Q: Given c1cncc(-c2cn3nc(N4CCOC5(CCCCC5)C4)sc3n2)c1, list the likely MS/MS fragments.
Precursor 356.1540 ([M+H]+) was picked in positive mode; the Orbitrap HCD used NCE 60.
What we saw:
105.0447 (26); 118.0526 (100); 145.0636 (6); 149.0168 (9); 176.0280 (52); 203.0388 (23) C9H7N4S+; 230.0499 (41) C10H8N5S+; 356.1542 (25) C18H22N5OS+
